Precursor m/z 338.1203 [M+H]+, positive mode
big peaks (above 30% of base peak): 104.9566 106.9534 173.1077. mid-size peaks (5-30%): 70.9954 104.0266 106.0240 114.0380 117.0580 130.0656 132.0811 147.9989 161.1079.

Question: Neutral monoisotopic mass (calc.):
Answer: 337.1128
Question: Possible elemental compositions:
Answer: C15H20ClN5S (+0.7 ppm), C9H21F2N3O6S (+3.3 ppm), C9H22ClF2N5O2S (-6.1 ppm), C15H17ClFN5O (+7.3 ppm); 62 CHNOPSFCl formulas within 10 ppm
Question: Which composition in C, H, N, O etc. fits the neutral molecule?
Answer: C15H20ClN5S
Question: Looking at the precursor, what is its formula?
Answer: C15H21ClN5S+
Question: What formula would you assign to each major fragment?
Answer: 173.1077 C11H13N2+; 132.0811 C9H10N+; 130.0656 C9H8N+
Question: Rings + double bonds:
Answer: 8
Question: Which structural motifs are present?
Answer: tertiary amine, pyridine, pyrrolidine, aryl chloride
Question: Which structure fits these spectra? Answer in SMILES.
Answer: CN(Cc1nnsc1Cl)CC1CCN(C)C1c1cccnc1
Question: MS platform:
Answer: Bruker timsTOF Pro 2
Question: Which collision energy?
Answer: 40 eV
Question: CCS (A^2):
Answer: 172.9
